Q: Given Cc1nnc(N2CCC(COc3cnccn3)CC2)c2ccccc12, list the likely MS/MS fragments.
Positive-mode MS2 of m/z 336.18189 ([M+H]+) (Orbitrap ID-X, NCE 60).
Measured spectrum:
172.08699 | 100; 240.14972 | 72; 143.06040 | 21; 212.11855 | 18; 186.10268 | 17; 145.07603 | 15; 184.08711 | 11; 198.10272 | 11; 160.08693 | 9; 144.06818 | 5; 81.06980 | 5; 195.09185 | 3; 79.05412 | 3; 159.09178 | 3; 69.06979 | 3; 158.08377 | 2
